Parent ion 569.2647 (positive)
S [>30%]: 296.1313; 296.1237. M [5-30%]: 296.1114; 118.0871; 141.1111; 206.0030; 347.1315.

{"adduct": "[2M+Na]+", "formula": "C16H19NO3", "fragments": "296.1237 C16H19NNaO3+", "smiles": "COc1ccccc1CC(C)(C)NC(=O)c1ccoc1", "instrument": "Bruker timsTOF Pro 2", "collision_energy": "40 eV", "ccs": "232.8"}
